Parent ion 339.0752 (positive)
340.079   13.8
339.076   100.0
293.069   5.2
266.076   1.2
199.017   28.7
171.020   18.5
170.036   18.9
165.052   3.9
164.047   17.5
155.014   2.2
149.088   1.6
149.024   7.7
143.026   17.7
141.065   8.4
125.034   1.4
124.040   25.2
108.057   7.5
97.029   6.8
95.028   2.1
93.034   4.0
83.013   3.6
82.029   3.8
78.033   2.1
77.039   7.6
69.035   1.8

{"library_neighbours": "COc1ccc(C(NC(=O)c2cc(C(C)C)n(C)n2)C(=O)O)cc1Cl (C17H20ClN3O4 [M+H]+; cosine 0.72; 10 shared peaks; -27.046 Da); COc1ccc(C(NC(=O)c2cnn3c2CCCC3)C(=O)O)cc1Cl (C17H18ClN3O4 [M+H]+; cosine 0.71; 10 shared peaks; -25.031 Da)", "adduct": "[M+H]+", "candidate_formulas": "C12H16ClFN2O6 (-0.5 ppm), C14H7FN8O2 (+1.0 ppm), C15H15ClN2O5 (+2.9 ppm), C11H19ClF3O4P (+5.2 ppm), C9H15F5N4S2 (+6.2 ppm); 110 CHNOPSFCl formulas within 10 ppm", "formula": "C15H15ClN2O5", "fragments": "199.017 C9H8ClO3+; 170.036 C8H9ClNO+; 124.040 C6H6NO2+", "diagnostic_ions": "77.039 = phenyl", "smiles": "COc1ccc(C(NC(=O)c2c(C)noc2C)C(=O)O)cc1Cl", "instrument": "Bruker timsTOF Pro 2", "collision_energy": "20/40/60 eV combined", "ccs": "185.4"}
